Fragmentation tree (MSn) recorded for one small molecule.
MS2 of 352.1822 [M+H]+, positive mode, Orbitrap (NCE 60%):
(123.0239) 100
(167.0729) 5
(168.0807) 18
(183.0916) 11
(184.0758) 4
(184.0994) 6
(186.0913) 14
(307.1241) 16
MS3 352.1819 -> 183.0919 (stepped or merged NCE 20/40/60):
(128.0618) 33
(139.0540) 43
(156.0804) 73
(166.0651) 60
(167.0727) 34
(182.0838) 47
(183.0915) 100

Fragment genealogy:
C21H23FN3O+ -(C9H12FNO)-> C12H11N2+
Predicted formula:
C21H22FN3O
Assign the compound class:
Indoles and derivatives / Carbazoles
Resolved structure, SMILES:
CN(C)C1CCc2[nH]c3ccc(NC(=O)c4ccc(F)cc4)cc3c2C1
